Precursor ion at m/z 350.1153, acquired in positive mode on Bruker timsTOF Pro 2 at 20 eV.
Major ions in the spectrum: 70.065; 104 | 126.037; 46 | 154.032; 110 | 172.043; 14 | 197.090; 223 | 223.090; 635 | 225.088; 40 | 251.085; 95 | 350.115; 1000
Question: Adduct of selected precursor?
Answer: [M+H]+
Question: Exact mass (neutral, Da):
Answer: 349.1072
Question: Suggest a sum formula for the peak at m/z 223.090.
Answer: C11H15N2OS+
Question: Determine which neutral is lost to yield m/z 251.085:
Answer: C2H4F3N
Question: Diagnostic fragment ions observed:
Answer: 70.065 = pyrrolinium (proline/pyrrolidine immonium)
Question: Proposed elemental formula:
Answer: C14H18F3N3O2S
Question: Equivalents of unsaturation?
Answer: 6
Question: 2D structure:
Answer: CCc1nc(CC(=O)N2CCCC2C(=O)NCC(F)(F)F)cs1
